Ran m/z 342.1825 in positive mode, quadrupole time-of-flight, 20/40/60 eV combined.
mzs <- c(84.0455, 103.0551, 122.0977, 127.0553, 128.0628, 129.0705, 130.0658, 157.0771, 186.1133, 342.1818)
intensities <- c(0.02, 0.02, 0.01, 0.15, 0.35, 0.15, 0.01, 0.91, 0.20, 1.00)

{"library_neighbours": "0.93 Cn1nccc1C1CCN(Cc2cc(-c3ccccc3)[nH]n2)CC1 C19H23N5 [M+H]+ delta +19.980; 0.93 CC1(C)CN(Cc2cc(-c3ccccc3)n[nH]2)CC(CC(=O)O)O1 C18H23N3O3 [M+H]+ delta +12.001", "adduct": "[M+H]+", "formula": "C19H23N3O3", "fragments": "186.1133 C9H16NO3+, 157.0771 C10H9N2+", "name": "2-{5-[(3-phenyl-1H-pyrazol-5-yl)methyl]-8-oxa-5-azaspiro[3.5]nonan-7-yl}acetic acid", "smiles": "O=C(O)CC1CN(Cc2cc(-c3ccccc3)n[nH]2)C2(CCC2)CO1"}
